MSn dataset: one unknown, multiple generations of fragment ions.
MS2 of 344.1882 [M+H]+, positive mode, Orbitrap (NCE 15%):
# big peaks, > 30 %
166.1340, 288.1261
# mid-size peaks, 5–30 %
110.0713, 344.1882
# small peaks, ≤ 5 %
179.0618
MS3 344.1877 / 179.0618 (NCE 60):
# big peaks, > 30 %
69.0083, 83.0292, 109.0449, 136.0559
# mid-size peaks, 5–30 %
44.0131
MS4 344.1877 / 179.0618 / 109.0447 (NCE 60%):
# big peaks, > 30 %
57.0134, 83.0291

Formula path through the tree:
C18H23FN5O+, minus C9H15N3 gives C9H8FN2O+, minus C2H2N2O gives C7H6F+
Q: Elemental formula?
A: C18H22FN5O
Q: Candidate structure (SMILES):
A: Cc1cc(-c2noc(C(C)Nc3cnn(C(C)(C)C)c3)n2)ccc1F
